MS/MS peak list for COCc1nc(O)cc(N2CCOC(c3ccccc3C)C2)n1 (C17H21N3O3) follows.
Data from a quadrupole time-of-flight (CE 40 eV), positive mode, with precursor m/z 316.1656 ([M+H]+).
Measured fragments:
ABUNDANT (>30%): 182.0932 [C8H12N3O2+],111.0557 [C5H7N2O+],89.0713,243.1130,192.0770 [C9H10N3O2+],158.0971 [C11H12N+],199.0876,170.0966,316.1665 [C17H22N3O3+]
LESS ABUNDANT (5-30%): 117.0694 [C9H9+],197.1071,144.0813 [C10H10N+]
